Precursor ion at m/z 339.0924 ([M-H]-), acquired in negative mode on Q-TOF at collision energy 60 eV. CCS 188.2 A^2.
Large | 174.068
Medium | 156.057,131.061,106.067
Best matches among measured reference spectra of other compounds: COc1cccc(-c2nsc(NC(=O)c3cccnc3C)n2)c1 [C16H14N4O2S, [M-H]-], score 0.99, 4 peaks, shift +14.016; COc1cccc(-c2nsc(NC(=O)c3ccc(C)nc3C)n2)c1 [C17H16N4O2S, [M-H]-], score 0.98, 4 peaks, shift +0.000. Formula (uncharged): C17H16N4O2S. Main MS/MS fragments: 131.061 C8H7N2-, 106.067 C7H8N-. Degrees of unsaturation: 12. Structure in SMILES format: O(C)c1ccc(-c2nsc(NC(=O)c3ccc(C)nc3C)n2)cc1.
